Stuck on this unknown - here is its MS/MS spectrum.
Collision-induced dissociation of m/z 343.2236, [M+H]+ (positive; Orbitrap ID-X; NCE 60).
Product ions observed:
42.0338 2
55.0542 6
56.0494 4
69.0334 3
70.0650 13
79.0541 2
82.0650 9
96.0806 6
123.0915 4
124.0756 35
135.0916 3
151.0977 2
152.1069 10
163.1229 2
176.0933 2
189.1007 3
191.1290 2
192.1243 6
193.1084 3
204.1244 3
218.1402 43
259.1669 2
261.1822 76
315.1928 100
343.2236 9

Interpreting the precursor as [M+H]+ gives M = 343.2236 - 1.0073, i.e. 342.2163 Da.
5 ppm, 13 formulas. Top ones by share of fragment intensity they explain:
C18H26N6O -1.4 ppm, 100%
C20H29F3O -2.1 ppm, 56%
C15H27FN6O2 -4.8 ppm, 62%
Fragments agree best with C18H26N6O, which has 9 rings plus double bonds and a -1.4 ppm error.
Consistent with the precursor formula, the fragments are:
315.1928 C16H23N6O+, loss of ethylene (C2H4)
261.1822 C13H21N6+, loss of C5H6O
218.1402 C11H16N5+, loss of C7H11NO
192.1243 C9H14N5+, loss of C9H13NO
152.1069 C9H14NO+, loss of C9H13N5
124.0756 C7H10NO+, loss of C11H17N5
82.0650 C5H8N+, loss of C13H19N5O
70.0650 C4H8N+, loss of C14H19N5O
55.0542 C4H7+, loss of C14H20N6O
Substructure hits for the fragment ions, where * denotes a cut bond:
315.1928 *Cc1cc(N2CCN(C(=O)C3CCC3)CC2)nc2nnc(C)n12
261.1822 *N1CCN(c2cc(CCC)n3c(C)nnc3n2)CC1
192.1243 *N(*)c1cc(CCC)n2c(C)nnc2n1
152.1069 *CCN(CC*)C(=O)C1CCC1
Identified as 1-CYCLOBUTANECARBONYL-4-{3-METHYL-5-PROPYL-[1,2,4]TRIAZOLO[4,3-A]PYRIMIDIN-7-YL}PIPERAZINE (C18H26N6O); SMILES: CCCc1cc(N2CCN(C(=O)C3CCC3)CC2)nc2nnc(C)n12
